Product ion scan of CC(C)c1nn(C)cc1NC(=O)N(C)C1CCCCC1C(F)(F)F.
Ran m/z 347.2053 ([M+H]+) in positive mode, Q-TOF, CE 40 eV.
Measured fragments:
[166.0982,999]
[124.0509,487]
CCS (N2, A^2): 186.0
